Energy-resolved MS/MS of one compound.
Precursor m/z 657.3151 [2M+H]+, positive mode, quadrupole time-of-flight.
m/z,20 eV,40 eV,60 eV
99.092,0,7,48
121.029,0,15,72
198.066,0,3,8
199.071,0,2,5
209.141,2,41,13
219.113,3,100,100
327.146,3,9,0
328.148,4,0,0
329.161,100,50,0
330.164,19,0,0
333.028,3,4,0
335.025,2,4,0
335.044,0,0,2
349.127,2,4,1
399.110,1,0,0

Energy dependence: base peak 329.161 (C17H21N4O3+) at low CE -> 219.113 (C12H15N2O2+) at high CE.
Fragment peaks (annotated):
329.161 C17H21N4O3+, 219.113 C12H15N2O2+, 209.141 C10H17N4O+, 121.029 C7H5O2+, 99.092 C5H11N2+
Identify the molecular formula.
C17H20N4O3
Which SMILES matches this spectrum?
O=C(c1ccc(O)cc1)N1CCN(Cc2nc(C3CC3)no2)CC1
